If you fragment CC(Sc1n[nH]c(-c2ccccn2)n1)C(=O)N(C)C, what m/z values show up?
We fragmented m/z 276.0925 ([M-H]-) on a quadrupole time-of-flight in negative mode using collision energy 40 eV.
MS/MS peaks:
strong (>30%): 177.024 [C7H5N4S-]
medium (5-30%): 145.052 [C7H5N4-] 148.011 175.034 176.015 203.038 [C9H7N4S-]
weak (<5%): 117.045 147.014 171.067
